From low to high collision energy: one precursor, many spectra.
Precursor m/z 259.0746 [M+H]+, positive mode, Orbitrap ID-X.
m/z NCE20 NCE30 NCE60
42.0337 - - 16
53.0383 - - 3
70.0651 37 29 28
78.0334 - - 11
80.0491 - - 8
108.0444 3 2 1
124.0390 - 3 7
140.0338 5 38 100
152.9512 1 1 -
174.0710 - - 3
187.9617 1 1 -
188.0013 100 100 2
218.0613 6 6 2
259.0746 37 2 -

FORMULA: C10H14N2O4S
SMILES: Cn1cc(S(=O)(=O)N2CCCC2)cc1C(=O)O
